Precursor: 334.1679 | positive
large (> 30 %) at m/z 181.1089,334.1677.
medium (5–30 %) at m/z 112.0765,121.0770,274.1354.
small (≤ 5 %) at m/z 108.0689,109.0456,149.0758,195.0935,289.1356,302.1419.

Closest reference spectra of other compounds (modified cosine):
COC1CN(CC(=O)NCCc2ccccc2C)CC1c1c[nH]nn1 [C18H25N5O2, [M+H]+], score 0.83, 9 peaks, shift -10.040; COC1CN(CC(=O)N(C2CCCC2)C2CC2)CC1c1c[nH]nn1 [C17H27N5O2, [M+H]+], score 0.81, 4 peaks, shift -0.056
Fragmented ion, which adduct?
[M+H]+
Possible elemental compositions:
C10H26Cl2FN7 (-1.4 ppm), C16H20FN5O2 (+1.6 ppm), C13H21F2N5O3 (-1.9 ppm), C13H26F3NO3S (+6.2 ppm), C11H26F2N3O4P (-6.8 ppm); 35 CHNOPSFCl formulas within 10 ppm
Q: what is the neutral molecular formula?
C16H20FN5O2
Characteristic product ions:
109.0456 = fluorobenzyl
Assigned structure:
n1nc(C2CN(CC(=O)NCc3ccccc3F)CC2OC)c[nH]1
Which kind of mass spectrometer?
Bruker timsTOF Pro 2
Collision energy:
20 eV
Collision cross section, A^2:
183.0
